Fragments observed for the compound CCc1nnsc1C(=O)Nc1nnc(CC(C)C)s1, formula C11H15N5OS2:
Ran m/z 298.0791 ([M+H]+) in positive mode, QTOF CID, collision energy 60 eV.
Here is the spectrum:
m_z <- c(69.0098, 74.0073, 84.9753, 85.0120, 99.0023, 100.9814, 115.0208, 115.0333, 141.0001, 141.0490, 142.0078, 184.0551)
intensity <- c(67.5, 35.7, 47.6, 35.4, 38.1, 66.4, 100.0, 69.7, 79.3, 25.6, 94.6, 76.5)
CCS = 171.1
